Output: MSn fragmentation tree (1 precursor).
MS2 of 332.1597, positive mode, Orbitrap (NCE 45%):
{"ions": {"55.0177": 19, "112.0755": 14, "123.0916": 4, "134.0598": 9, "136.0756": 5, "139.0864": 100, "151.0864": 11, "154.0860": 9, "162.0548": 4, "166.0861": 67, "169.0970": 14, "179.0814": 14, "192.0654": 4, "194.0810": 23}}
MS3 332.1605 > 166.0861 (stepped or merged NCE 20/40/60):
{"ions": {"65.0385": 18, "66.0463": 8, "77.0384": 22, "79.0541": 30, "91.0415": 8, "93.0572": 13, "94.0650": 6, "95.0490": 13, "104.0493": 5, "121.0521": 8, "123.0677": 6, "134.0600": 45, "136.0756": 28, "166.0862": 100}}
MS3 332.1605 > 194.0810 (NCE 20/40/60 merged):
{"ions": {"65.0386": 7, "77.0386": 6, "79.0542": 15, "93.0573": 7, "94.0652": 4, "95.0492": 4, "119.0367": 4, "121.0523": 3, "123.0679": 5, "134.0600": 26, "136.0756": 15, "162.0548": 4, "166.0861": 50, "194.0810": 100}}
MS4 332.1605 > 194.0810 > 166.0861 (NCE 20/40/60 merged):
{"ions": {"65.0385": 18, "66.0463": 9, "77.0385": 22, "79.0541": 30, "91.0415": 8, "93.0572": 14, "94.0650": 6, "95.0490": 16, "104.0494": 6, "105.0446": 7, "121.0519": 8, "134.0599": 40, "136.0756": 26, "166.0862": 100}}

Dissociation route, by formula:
C17H22N3O4+ -(C8H10N2O2)-> C9H12NO2+
C17H22N3O4+ -(C7H10N2O)-> C10H12NO3+ -(CO)-> C9H12NO2+
Which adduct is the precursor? [M+H]+
Empirical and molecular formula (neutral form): C17H21N3O4
What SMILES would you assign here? COc1cc(NC(=O)Cn2cnc(C(C)C)cc2=O)cc(OC)c1
